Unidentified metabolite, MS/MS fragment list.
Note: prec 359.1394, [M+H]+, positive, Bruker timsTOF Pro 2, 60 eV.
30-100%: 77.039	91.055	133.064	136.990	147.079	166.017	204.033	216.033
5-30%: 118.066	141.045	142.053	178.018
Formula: C17H19ClN6O
Smiles: COCc1n[nH]c(C2CN(c3ncc(C#N)cc3Cl)CC2C2CC2)n1
